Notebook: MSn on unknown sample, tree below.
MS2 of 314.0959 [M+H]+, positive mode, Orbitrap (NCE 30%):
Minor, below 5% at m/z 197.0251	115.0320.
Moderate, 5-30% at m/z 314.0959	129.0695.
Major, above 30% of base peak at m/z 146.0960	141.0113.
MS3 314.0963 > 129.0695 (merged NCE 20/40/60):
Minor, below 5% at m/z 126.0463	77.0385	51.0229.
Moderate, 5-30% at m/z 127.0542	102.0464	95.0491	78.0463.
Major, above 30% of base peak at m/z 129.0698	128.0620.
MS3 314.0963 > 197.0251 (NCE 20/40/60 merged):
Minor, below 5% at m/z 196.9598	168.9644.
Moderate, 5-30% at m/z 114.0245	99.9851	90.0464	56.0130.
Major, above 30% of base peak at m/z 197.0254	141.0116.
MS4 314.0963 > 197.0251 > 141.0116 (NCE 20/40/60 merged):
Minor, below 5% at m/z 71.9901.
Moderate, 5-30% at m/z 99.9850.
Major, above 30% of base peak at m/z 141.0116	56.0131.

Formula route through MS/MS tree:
C16H16N3O2S+ -(C6H7N3O2S)-> C10H9+
C16H16N3O2S+ -(C9H9)-> C7H7N3O2S+ -(C2H2NO)-> C5H5N2OS+
Which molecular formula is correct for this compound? C16H15N3O2S. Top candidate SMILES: Cc1cc(N2C(=O)C3CCC(c4ccccc4)N3C2=O)sn1.
